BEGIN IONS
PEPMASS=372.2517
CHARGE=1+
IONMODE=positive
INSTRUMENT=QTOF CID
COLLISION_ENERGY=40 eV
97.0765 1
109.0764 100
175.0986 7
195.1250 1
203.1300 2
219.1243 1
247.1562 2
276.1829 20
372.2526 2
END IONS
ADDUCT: [M+H]+
FRAGMENTS: 276.1829 C14H22N5O+; 175.0986 C9H11N4+; 109.0764 C6H9N2+
FORMULA: C19H29N7O
SMILES: Cc1cn(C)c(CNC2CCN(c3nc(C(=O)N(C)C)nc(C)c3C)C2)n1
